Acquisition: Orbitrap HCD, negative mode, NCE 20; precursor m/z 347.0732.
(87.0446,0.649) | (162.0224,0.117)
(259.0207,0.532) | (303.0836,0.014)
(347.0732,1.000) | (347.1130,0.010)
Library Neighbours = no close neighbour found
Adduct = [M-H]-
Formula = C13H20N2O5S2
Precursor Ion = C13H19N2O5S2-
Smiles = Cc1ncc(S(=O)(=O)N2CCC(O)(C(C)(C)C(=O)O)CC2)s1
